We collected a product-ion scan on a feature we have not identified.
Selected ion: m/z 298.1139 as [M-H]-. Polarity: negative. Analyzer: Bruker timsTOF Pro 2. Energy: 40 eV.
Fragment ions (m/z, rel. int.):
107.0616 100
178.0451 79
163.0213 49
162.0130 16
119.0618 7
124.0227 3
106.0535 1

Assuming [M-H]-, subtracting the adduct gives 298.1139 + 1.0073 = 299.1212 Da for the neutral.
10 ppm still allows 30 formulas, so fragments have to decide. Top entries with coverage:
C15H17N5S +2.4 ppm, 100%
C14H22ClN3S -3.7 ppm, 100%
C12H21N5S2 -8.9 ppm, 100%
The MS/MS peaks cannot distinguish C15H17N5S from C12H21N5S2. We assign C15H17N5S (+2.4 ppm error, RDBE 10).
With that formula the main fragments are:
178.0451 C8H8N3S-, loss of C7H8N2
163.0213 C7H5N3S-, loss of C8H11N2
162.0130 C7H4N3S-, loss of C8H12N2
119.0618 C7H7N2-, loss of C8H9N3S
107.0616 C6H7N2-, loss of C9H9N3S
Fragment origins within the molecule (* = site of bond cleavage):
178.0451 *N(*)c1ncnc2sc(CC)cc12
119.0618 *CCCC(*)c1ccn[nH]1
107.0616 *CCC(*)c1ccn[nH]1
Result: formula C15H17N5S, SMILES CCc1cc2c(N3CCCC3c3ccn[nH]3)ncnc2s1
